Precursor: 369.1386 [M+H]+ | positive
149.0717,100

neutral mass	368.1307
candidate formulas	C19H20N4O2S (+1.7 ppm), C16H27ClFO4P (-1.7 ppm), C16H24ClF3N2S (+3.4 ppm); 103 CHNOPSFCl formulas within 10 ppm
formula	C19H20N4O2S
precursor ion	C19H21N4O2S+
groups	amide; methoxy; benzene ring; pyrazole; thiazole
smiles	COc1ccc(-c2nc(NC(=O)c3cnn4c3CCCC4)sc2C)cc1
name	N-[4-(4-methoxyphenyl)-5-methyl-1,3-thiazol-2-yl]-4H,5H,6H,7H-pyrazolo[1,5-a]pyridine-3-carboxamide
instrument	Bruker timsTOF Pro 2
collision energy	40 eV
ccs	195.9
